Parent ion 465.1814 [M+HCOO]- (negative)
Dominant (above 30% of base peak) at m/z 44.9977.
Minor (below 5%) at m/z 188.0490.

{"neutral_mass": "420.1831", "formula": "C20H28N4O4S", "smiles": "COc1ccccc1CNC(=O)C1CCN(S(=O)(=O)c2cn(C(C)C)cn2)CC1", "name": "N-[(2-METHOXYPHENYL)METHYL]-1-{[1-(PROPAN-2-YL)-1H-IMIDAZOL-4-YL]SULFONYL}PIPERIDINE-4-CARBOXAMIDE", "instrument": "Orbitrap ID-X", "collision_energy": "NCE 60%"}
